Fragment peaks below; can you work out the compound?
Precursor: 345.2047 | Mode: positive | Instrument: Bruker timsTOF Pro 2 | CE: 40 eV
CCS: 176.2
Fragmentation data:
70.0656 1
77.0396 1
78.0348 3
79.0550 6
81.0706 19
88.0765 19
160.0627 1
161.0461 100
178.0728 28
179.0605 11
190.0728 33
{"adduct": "[M+H]+", "formula": "C17H24N6O2", "smiles": "C1(C)(N2CCOCC2)CCN(C(=O)c2ccnc3c2nnn3C)CC1"}
